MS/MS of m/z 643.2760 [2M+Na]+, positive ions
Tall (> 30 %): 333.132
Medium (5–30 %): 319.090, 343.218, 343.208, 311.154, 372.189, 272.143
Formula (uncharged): C17H18N4O2. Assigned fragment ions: 333.132 C17H18N4NaO2+. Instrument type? Bruker timsTOF Pro 2. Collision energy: 20 eV. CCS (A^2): 248.3.
